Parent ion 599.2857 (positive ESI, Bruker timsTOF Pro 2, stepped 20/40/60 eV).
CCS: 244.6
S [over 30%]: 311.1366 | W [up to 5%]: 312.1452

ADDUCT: [2M+Na]+
FORMULA: C16H20N2O3
